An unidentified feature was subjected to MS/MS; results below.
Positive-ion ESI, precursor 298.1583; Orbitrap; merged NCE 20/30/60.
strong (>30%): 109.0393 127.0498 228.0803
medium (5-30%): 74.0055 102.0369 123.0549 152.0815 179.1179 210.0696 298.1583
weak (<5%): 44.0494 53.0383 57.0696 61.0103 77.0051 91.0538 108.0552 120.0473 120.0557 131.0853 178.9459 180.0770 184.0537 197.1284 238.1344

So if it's [M+H]+, the molecule itself is 298.1583 - 1.0073 = 297.1510 Da.
5 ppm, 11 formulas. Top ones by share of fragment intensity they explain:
C14H23N3O2S -0.3 ppm, 99%
C13H25ClFNO3 +1.1 ppm, 30%
C12H17F2N7 -1.1 ppm, 28%
C11H24FN3O3S -4.1 ppm, 37%
The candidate C14H23N3O2S wins on explained fragment intensity; error -0.3 ppm, RDBE 5.
Top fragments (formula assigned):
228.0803 C9H14N3O2S+, loss of C5H10
210.0696 C9H12N3OS+, loss of C5H12O
179.1179 C10H15N2O+, loss of C4H9NOS
152.0815 C7H10N3O+, loss of C7H14OS
120.0473 C4H10NOS+, loss of C10H14N2O
109.0393 C5H5N2O+, loss of C9H19NOS
102.0369 C4H8NS+, loss of C10H16N2O2
74.0055 C2H4NS+, loss of C12H20N2O2
53.0383 C4H5+, loss of C10H19N3O2S
Bond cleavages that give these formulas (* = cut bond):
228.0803 *n1nc(C)cc1C(=O)N1CC[S+]([O-])CC1
210.0696 *n1nc(C)cc1C(=O)N1CC[S+](*)CC1
179.1179 *C(=O)c1cc(C)nn1C(CC)CC
120.0473 *N1CC[S+]([O-])CC1
The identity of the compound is CCC(CC)n1nc(C)cc1C(=O)N1CC[S+]([O-])CC1, formula C14H23N3O2S.
